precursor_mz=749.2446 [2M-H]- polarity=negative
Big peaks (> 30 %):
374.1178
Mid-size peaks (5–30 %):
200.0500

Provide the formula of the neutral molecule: C18H21N3O4S. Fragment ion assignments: 374.1178 C18H20N3O4S-, 200.0500 C7H10N3O2S-. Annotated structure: Cn1cc(NS(=O)(=O)c2cc(C(=O)O)cc3c2CCCC3)c(C2CC2)n1. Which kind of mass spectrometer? Bruker timsTOF Pro 2. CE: 40 eV. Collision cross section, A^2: 262.7.
